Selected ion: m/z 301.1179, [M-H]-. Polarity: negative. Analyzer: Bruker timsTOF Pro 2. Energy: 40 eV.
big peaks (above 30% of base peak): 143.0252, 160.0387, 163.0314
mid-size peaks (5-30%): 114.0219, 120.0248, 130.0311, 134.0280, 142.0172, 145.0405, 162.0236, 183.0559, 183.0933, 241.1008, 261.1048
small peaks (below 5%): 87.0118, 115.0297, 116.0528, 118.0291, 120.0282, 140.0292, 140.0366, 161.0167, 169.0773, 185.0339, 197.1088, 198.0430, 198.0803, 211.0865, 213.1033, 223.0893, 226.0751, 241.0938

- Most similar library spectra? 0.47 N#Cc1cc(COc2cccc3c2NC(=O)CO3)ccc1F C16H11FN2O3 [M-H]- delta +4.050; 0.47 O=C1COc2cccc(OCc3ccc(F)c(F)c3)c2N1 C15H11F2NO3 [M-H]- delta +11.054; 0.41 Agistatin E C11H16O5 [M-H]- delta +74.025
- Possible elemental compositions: C9H15FN8O3 (+0.2 ppm), C14H17F3N2O2 (+3.2 ppm), C12H14N8O2 (+4.0 ppm), C14H20F2N2OS (-4.2 ppm), C9H18ClF3N6 (+6.0 ppm); 38 CHNOPSFCl formulas within 10 ppm
- Which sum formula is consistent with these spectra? C14H17F3N2O2
- What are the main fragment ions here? 261.1048 C14H14FN2O2-; 183.0933 C12H11N2-; 163.0314 C8H4FN2O-; 162.0236 C8H3FN2O-; 160.0387 C7H5F3N-; 145.0405 C8H5N2O-; 120.0248 C7H3FN-; 114.0219 C7H2N2-
- Suggested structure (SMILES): CC1(C)OCCC1NC(=O)Cc1cnccc1C(F)(F)F
- Best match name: N-(2,2-dimethyloxolan-3-yl)-2-[4-(trifluoromethyl)pyridin-3-yl]acetamide
